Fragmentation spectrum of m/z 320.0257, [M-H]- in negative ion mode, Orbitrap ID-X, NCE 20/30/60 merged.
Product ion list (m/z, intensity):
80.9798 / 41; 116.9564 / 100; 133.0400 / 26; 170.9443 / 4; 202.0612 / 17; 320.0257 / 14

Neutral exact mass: 321.0339. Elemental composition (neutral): C14H12ClN3O2S. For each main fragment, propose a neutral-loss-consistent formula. 202.0612 C10H8N3O2-, 133.0400 C7H5N2O-, 116.9564 C4H2ClS-, 80.9798 C4HS-. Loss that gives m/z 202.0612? C4H3ClS. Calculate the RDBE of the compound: 10. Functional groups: amide; furan; thiophene; pyrazole; aryl chloride. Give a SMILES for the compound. O=C(NCCn1cc(-c2ccoc2)cn1)c1ccc(Cl)s1.
